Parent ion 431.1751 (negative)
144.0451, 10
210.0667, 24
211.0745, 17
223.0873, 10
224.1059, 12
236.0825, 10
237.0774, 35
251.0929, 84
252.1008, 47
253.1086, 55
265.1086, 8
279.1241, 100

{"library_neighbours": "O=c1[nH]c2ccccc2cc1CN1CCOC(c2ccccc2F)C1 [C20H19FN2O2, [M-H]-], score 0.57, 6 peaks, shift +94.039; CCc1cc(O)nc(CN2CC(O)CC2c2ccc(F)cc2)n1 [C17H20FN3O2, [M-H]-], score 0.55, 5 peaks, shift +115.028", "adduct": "[M-H]-", "formula": "C21H28N4O4S", "fragments": "279.1241 C16H15N4O-; 265.1086 C15H13N4O-; 253.1086 C14H13N4O-; 251.0929 C14H11N4O-; 236.0825 C14H10N3O-", "rdbe": "10", "smiles": "COCCOc1cc2nccc(Nc3n[nH]c(C)c3C)c2cc1S(=O)(=O)C(C)(C)C", "name": "RIP2 kinase inhibitor 2", "instrument": "Orbitrap ID-X", "collision_energy": "NCE 60%"}
